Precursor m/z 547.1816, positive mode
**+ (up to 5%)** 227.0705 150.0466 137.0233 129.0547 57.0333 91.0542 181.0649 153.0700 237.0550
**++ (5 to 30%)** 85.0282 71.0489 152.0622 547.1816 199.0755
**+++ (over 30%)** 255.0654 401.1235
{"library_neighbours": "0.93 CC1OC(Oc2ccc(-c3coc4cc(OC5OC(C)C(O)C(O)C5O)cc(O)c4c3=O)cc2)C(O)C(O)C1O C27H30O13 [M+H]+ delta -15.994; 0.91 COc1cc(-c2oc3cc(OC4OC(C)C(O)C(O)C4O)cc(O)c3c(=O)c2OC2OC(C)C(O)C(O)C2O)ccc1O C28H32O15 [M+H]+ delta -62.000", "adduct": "[M+H]+", "formula": "C27H30O12", "fragments": "401.1235 C21H21O8+, 255.0654 C15H11O4+, 85.0282 C4H5O2+", "class": "Isoflavonoids / Isoflavonoid O-glycosides", "groups": "alcohol, glycoside, benzene ring", "smiles": "C1(O)C(C)OC(Oc2ccc(-c3coc4cc(OC5OC(C)C(O)C(O)C5O)ccc4c3=O)cc2)C(O)C1O", "instrument": "Orbitrap ID-X, MSn scans merged into one pseudo-MS2", "collision_energy": "NCE 15/20/40/60 merged"}
